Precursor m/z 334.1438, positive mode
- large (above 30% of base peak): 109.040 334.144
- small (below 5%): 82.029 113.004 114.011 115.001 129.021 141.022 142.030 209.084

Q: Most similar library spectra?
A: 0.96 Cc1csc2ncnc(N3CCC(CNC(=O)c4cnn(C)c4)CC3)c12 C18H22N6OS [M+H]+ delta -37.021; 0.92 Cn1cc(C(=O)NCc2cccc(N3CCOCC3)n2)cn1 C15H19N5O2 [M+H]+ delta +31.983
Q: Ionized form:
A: [M+H]+
Q: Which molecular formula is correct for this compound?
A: C16H20ClN5O
Q: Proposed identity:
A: N-{[1-(3-chloropyridin-4-yl)piperidin-4-yl]methyl}-1-methyl-1H-pyrazole-4-carboxamide
Q: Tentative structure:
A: Cn1cc(C(=O)NCC2CCN(c3ccncc3Cl)CC2)cn1
Q: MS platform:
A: Bruker timsTOF Pro 2
Q: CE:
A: 20/40/60 eV combined
Q: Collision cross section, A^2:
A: 183.2
